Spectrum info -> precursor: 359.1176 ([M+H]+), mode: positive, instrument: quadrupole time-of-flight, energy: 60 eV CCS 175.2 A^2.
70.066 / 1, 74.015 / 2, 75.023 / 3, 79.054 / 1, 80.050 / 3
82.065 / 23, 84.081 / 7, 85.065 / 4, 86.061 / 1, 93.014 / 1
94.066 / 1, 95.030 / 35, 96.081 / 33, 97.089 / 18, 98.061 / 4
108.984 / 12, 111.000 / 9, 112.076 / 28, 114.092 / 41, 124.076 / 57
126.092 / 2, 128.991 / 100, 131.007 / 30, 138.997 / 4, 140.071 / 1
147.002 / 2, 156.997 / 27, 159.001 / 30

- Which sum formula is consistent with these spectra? C16H20ClFN2O4
- Identify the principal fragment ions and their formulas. 128.991 C6H3ClF+, 114.092 C6H12NO+, 95.030 C6H4F+
- How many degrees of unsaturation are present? 7
- Molecular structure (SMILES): CNC(=O)C1(COC)CCCN1C(=O)COc1ccc(Cl)c(F)c1
